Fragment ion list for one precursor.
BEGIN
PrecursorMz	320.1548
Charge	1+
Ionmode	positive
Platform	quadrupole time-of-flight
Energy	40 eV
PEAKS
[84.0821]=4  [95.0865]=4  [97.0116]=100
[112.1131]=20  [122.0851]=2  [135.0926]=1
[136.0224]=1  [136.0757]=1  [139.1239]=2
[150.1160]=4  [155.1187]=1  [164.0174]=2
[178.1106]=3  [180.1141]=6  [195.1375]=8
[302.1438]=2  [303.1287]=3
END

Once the [M+H]+ adduct is accounted for, M = 320.1548 - 1.0073 = 319.1475 Da.
Mass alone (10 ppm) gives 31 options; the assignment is C15H21N5OS, error +2.6 ppm, RDBE 8.
Top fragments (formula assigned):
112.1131 C7H14N+, loss of C8H8N4OS
97.0116 C5H5S+, loss of C10H17N5O
95.0865 C7H11+, loss of C8H11N5OS
84.0821 C5H10N+, loss of C10H12N4OS; tetrahydropyridinium (piperidine type)
Fragment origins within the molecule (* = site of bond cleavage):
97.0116 *Cc1cccs1
What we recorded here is 1-(1-{1-[(thiophen-2-yl)methyl]-1H-1,2,3-triazole-4-carbonyl}piperidin-2-yl)ethan-1-amine, with formula C15H21N5OS and SMILES CC(N)C1CCCCN1C(=O)c1cn(Cc2cccs2)nn1.
